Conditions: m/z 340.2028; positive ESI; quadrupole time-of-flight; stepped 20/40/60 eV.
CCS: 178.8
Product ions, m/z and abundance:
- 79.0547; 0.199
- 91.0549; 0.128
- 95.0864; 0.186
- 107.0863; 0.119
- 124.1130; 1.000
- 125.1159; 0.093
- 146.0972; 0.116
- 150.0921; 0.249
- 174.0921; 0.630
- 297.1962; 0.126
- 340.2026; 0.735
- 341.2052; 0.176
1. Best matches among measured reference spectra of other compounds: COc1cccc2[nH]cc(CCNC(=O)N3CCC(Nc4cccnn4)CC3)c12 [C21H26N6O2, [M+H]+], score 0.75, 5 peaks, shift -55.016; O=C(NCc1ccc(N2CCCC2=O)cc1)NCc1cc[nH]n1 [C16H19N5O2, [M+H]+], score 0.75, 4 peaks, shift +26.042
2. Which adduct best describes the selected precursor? [M+H]+
3. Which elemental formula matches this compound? C20H25N3O2
4. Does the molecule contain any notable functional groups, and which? lactam; urea; benzene ring; pyrrolidine
5. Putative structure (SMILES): O=C(NCc1cccc(N2CCCC2=O)c1)N1CC2CC=CCC2C1
